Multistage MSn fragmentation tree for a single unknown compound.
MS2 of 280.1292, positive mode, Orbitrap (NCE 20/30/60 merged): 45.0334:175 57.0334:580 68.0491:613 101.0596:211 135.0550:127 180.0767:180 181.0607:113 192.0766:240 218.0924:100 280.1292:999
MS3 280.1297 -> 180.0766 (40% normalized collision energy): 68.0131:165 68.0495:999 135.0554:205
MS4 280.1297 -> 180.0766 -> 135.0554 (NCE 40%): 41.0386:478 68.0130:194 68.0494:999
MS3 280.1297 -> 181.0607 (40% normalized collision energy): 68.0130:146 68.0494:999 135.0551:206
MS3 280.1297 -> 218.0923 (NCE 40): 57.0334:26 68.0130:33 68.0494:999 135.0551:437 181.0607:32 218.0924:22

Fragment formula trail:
C13H18N3O4+ -(C5H8O2)-> C8H10N3O2+ -(CH3NO)-> C7H7N2O+
C13H18N3O4+ -(C2H6O2)-> C11H12N3O2+
In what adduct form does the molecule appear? [M+H]+. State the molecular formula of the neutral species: C13H17N3O4. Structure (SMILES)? O=C(NCC1COCCO1)c1cc(=O)[nH]c(C2CC2)n1.
